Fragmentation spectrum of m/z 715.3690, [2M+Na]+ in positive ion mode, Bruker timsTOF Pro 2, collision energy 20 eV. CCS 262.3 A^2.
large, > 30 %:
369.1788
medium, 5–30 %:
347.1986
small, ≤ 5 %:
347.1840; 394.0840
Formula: C19H26N2O4
Fragments: 369.1788 C19H26N2NaO4+
